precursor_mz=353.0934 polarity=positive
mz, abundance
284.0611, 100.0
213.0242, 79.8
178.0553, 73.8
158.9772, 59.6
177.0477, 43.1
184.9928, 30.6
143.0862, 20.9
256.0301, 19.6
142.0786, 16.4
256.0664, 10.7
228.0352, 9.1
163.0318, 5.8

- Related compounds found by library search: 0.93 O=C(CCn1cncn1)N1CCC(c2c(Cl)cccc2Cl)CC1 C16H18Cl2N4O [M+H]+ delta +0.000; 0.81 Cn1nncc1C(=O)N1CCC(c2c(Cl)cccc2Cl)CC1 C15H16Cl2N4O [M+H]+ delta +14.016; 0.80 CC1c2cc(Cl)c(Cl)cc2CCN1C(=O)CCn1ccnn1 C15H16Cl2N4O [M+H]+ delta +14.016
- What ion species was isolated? [M+H]+
- Which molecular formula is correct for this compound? C16H18Cl2N4O
- Neutral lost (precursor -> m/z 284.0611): C2H3N3
- Which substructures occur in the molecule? amide, benzene ring, piperidine, aryl chloride
- Structure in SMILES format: c1cc(Cl)c(C2CCN(C(=O)CCn3ccnn3)CC2)c(Cl)c1
- Which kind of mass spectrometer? Bruker timsTOF Pro 2
- Energy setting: 40 eV
- CCS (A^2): 184.6
